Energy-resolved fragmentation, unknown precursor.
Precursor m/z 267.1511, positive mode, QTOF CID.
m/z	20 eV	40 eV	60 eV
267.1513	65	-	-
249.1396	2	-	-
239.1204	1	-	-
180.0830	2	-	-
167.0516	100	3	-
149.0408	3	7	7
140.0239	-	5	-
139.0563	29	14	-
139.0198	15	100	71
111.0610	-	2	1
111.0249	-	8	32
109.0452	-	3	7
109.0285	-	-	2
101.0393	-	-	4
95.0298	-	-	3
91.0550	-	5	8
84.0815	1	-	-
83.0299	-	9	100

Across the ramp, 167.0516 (C9H8FO2+) is the base peak at the low end and 83.0299 (C5H4F+) at the high end.
{"adduct": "[M+H]+", "fragments": "167.0516 C9H8FO2+, 139.0563 C8H8FO+, 139.0198 C7H4FO2+, 111.0249 C6H4FO+, 83.0299 C5H4F+", "formula": "C14H19FN2O2", "smiles": "CCOc1c(F)cccc1C(=O)N1CCC(CN)C1"}
